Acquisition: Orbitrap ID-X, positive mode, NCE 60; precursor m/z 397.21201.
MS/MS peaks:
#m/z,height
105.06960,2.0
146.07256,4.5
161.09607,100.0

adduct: [M+H]+
neutral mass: 396.2049
candidate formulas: C21H30F2N2OS (+0.1 ppm), C23H28N2O4 (-0.4 ppm), C23H34ClFS (-1.6 ppm), C10H27F3N8O5 (-2.3 ppm), C18H37ClN2OS2 (+2.9 ppm); 36 CHNOPSFCl formulas within 5 ppm
formula: C23H28N2O4
fragments: 161.09607 C11H13O+, 146.07256 C10H10O+
smiles: COC(=O)CNC(=O)C(Cc1ccccc1)NC(=O)c1ccc(C(C)(C)C)cc1
